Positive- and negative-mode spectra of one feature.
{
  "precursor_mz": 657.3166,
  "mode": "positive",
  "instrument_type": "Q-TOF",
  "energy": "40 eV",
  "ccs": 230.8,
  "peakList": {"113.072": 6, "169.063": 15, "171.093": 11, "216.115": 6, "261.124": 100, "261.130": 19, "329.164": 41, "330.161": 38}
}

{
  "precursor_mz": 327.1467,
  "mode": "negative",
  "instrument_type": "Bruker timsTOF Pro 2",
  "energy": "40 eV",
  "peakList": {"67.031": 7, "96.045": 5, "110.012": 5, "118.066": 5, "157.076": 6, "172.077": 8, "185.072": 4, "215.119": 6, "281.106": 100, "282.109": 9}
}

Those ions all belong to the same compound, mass 328.1547 from 657.3166 as [2M+H]+; 328.1540 from 327.1467 as [M-H]-.
1. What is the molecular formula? C17H20N4O3
2. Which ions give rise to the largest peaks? from the [M-H]- precursor, 281.106 C15H13N4O2-; 215.119 C13H15N2O-; 172.077 C11H10NO-; 157.076 C10H9N2-; 67.031 C3H3N2-
3. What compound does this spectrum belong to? (2S,5R)-5-[({4-[(1H-pyrazol-1-yl)methyl]phenyl}methyl)carbamoyl]pyrrolidine-2-carboxylic acid
4. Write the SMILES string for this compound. O=C(O)C1CCC(C(=O)NCc2ccc(Cn3cccn3)cc2)N1
